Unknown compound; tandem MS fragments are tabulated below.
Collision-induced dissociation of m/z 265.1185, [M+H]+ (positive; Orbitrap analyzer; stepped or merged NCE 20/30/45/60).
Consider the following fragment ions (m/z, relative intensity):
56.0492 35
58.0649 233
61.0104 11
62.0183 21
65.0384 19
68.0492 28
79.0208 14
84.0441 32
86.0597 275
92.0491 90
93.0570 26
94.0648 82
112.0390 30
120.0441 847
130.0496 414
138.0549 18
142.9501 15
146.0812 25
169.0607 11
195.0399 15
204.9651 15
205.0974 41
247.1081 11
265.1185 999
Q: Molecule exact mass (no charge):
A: 264.1110
Q: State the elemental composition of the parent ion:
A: C13H17N2O4+
Q: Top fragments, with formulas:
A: 130.0496 C5H8NO3+; 120.0441 C7H6NO+; 92.0491 C6H6N+; 86.0597 C4H8NO+; 58.0649 C3H8N+
Q: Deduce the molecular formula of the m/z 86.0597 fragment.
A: C4H8NO+
Q: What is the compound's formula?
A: C13H16N2O4
Q: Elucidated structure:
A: O=C(O)CC1COCCN1C(=O)Cc1ccncc1
